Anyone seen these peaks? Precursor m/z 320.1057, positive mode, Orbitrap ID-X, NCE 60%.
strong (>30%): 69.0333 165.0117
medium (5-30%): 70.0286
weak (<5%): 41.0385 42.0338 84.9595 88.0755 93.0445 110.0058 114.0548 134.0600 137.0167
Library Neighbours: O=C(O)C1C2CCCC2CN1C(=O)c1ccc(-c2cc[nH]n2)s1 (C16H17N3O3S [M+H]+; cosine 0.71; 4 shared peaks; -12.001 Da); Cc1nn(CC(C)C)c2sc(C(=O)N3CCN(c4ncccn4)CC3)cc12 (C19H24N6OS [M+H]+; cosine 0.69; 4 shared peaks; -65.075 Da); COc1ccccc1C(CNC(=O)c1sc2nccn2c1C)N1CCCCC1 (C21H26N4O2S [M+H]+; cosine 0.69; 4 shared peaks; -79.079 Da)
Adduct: [M+H]+
Neutral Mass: 319.0991
Formula: C15H17N3O3S
Precursor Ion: C15H18N3O3S+
Name: N-[3-cyano-4-methyl-5-(morpholin-4-ylcarbonyl)thien-2-yl]cyclopropanecarboxamide
Smiles: C1COCCN1C(=O)c1sc(NC(=O)C2CC2)c(C#N)c1C
